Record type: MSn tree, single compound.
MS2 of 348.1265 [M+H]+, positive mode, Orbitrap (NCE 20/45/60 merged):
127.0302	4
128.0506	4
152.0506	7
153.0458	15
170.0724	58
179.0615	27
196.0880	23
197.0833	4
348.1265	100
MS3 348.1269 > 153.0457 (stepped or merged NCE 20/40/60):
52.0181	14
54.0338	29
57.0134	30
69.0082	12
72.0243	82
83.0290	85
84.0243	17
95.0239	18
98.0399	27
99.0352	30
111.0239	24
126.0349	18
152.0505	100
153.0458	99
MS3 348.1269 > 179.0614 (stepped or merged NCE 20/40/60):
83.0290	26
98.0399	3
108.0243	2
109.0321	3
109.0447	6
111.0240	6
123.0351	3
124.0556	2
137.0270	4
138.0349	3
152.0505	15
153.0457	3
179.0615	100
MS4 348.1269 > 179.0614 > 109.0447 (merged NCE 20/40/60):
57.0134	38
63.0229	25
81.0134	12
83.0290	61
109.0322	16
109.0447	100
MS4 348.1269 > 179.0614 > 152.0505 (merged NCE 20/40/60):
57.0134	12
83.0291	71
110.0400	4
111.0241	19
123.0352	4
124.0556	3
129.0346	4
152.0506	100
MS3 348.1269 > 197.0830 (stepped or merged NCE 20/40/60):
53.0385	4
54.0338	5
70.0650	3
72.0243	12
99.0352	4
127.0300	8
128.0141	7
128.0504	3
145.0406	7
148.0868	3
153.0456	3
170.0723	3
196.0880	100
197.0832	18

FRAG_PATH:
C16H16F2N5O2+ -(C9H10FN3O)-> C7H6FN2O+
C16H16F2N5O2+ -(C7H8FN3O)-> C9H8FN2O+ -(CHN)-> C8H7FNO+
C16H16F2N5O2+ -(C8H6FNO)-> C8H10FN4O+
1. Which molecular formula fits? C16H15F2N5O2
2. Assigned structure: Cc1nc(N2CCN(c3nc4ccc(F)cc4o3)CC2)[nH]c(=O)c1F
